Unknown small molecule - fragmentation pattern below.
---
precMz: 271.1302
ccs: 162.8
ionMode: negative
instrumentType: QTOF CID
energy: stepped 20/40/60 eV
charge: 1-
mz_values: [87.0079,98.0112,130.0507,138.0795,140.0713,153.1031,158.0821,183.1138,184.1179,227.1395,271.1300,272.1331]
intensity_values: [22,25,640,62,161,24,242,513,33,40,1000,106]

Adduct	[M-H]-
Formula	C12H20N2O5
Groups	carboxylic acid; amide; morpholine
Smiles	C1COC(C(=O)O)CN1C(=O)CNC(=O)C(C)(C)C
